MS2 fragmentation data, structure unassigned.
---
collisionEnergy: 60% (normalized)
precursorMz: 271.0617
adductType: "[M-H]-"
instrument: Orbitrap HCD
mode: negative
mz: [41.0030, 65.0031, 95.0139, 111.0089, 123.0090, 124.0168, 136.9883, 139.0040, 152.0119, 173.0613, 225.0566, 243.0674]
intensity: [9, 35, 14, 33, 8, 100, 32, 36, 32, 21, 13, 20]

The [M-H]- assignment implies a neutral mass of 271.0617 + 1.0073 = 272.0690 Da.
17 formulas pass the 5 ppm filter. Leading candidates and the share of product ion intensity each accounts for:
C8H12N6O3S -0.7 ppm, 66%
C10H15F3O3S -1.6 ppm, 92%
C15H12O5 +1.8 ppm, 100%
C12H13FO6 -2.4 ppm, 96%
C13H14F2O2S +2.6 ppm, 100%
Tied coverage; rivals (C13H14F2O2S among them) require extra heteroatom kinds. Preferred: C15H12O5, +1.8 ppm, RDBE 10.
Peak-by-peak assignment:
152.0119 C7H4O4-, loss of C8H7O
139.0040 C6H3O4-, loss of C9H8O
136.9883 C6HO4-, loss of C9H10O
124.0168 C6H4O3-, loss of C9H7O2
111.0089 C5H3O3-, loss of C10H8O2
Each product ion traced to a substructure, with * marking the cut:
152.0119 *C(=O)c1c(*)cc(O)c(O)c1O
139.0040 *Oc1cc(O)c(O)c(O)c1*
136.9883 *Oc1cc(O)c(O)c(O)c1*
124.0168 *c1cc(O)c(O)c(O)c1*
Class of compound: Flavonoids
Has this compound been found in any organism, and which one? Scutellaria scandens, Scutellaria galericulata
Verdict: (2S)-dihydrobaicalein, formula C15H12O5, SMILES O=C1CC(c2ccccc2)Oc2cc(O)c(O)c(O)c21.
